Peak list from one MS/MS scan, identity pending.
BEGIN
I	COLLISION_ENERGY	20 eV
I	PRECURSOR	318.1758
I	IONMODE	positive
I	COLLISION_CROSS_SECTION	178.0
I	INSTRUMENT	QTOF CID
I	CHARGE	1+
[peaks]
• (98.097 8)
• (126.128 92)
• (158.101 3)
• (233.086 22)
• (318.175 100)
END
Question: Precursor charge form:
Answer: [M+H]+
Question: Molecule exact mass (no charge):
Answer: 317.1674
Question: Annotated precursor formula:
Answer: C16H24N5S+
Question: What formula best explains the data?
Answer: C16H23N5S
Question: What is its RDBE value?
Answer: 8
Question: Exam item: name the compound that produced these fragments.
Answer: 3-(4-methyl-5-{[3-(piperidin-1-yl)propyl]sulfanyl}-4H-1,2,4-triazol-3-yl)pyridine
Question: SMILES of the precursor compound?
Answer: Cn1c(SCCCN2CCCCC2)nnc1-c1cccnc1
